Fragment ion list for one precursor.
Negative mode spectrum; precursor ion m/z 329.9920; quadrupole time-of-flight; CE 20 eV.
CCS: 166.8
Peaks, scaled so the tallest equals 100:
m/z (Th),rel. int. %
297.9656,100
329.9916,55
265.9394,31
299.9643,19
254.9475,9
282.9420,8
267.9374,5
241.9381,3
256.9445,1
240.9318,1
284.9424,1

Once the [M-H]- adduct is accounted for, M = 329.9920 + 1.0073 = 330.9993 Da.
Allowing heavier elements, C11H14BrN3O2S fits at +0.8 ppm (RDBE 6).
Major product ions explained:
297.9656 C10H9BrN3OS-, loss of methanol (CH4O)
265.9394 C9H5BrN3S-, loss of C2H8O2
241.9381 C7H5BrN3S-, loss of C4H8O2
Cleaved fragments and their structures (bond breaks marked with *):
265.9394 *C(*)CSc1nc2cc(Br)c(C)nc2[nH]1
241.9381 *Sc1nc2cc(Br)c(C)nc2[nH]1
Formula C11H14BrN3O2S - structure COC(CSc1nc2cc(Br)c(C)nc2[nH]1)OC.
